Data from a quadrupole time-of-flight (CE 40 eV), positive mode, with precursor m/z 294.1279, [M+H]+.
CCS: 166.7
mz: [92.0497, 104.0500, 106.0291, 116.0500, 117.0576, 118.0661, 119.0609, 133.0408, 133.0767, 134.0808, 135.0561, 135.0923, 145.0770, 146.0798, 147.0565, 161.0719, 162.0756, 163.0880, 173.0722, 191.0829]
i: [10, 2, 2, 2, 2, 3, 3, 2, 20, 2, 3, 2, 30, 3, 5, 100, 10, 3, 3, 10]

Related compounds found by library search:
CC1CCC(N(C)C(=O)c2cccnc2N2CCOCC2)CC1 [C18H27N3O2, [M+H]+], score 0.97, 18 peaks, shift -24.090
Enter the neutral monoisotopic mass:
293.1198
Candidate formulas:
C8H18F3N3O5 (+2.6 ppm), C14H19N3O2S (+2.8 ppm), C19H16FNO (-3.3 ppm), C16H20ClNO2 (+8.1 ppm), C6H18ClF2N7O2 (+9.4 ppm); 27 CHNOPSFCl formulas within 10 ppm
Formula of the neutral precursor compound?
C14H19N3O2S
Main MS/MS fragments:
191.0829 C10H11N2O2+, 161.0719 C9H9N2O+, 147.0565 C8H7N2O+, 145.0770 C9H9N2+, 133.0767 C8H9N2+, 119.0609 C7H7N2+
Which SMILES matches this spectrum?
O=C(c1cccnc1N1CCOCC1)N1CCSCC1
Putative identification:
4-[3-(thiomorpholine-4-carbonyl)pyridin-2-yl]morpholine
